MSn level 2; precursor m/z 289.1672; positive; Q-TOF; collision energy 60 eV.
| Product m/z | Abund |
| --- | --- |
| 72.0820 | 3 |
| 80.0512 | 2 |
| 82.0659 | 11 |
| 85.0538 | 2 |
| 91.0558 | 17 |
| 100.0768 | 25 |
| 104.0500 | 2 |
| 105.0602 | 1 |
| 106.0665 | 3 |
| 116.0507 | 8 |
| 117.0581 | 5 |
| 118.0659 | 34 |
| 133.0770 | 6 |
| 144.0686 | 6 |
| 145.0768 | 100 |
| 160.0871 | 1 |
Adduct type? [M+H]+. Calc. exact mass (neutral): 288.1586. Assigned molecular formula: C15H20N4O2. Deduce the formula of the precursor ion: C15H21N4O2+. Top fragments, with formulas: 145.0768 C9H9N2+; 144.0686 C9H8N2+; 133.0770 C8H9N2+; 116.0507 C8H6N+; 100.0768 C5H10NO+; 82.0659 C5H8N+. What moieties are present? amide; secondary amine; benzene ring; morpholine; imidazole. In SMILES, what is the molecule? Cc1ccc2[nH]c(CNC(=O)C3NCCOC3C)nc2c1. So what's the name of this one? (2R,3S)-2-methyl-N-[(5-methyl-1H-1,3-benzodiazol-2-yl)methyl]morpholine-3-carboxamide.
